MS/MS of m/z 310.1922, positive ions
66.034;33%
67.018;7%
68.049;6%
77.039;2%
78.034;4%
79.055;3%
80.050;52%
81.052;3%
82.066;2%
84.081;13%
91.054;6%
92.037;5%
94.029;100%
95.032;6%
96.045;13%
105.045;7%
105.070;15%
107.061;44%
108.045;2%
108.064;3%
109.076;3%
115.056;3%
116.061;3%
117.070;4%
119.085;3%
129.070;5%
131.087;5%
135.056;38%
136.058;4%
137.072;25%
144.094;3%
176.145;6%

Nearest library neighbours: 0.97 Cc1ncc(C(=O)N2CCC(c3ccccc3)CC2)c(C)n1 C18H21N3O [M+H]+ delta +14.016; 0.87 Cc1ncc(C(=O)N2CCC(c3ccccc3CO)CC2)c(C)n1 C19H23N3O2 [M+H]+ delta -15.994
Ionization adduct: [M+H]+
So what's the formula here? C19H23N3O
Substructures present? amide; benzene ring; piperidine; pyrimidine
Tentative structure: Cc1ccc(C2CCN(C(=O)c3cnc(C)nc3C)CC2)cc1
Instrument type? Bruker timsTOF Pro 2
Which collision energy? 60 eV
CCS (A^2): 185.9
